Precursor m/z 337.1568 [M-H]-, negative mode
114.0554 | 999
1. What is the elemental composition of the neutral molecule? C17H23FN2O4
2. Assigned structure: CC(C)CCOc1ccc(NC(=O)N2CCC(C(=O)O)C2)cc1F
3. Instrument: Orbitrap ID-X
4. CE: NCE 60
